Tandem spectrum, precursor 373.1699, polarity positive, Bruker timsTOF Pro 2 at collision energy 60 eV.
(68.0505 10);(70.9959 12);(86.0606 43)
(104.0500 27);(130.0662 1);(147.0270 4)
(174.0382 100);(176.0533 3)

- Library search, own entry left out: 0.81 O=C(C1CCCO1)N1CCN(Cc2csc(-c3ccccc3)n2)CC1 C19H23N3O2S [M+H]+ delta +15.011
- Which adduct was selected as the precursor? [M+H]+
- Deduce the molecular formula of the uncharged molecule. C19H24N4O2S
- Main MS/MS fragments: 174.0382 C10H8NS+, 104.0500 C7H6N+, 86.0606 C4H8NO+, 68.0505 C4H6N+
- Identify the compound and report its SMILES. O=C(C1CC(O)CN1)N1CCN(Cc2csc(-c3ccccc3)n2)CC1
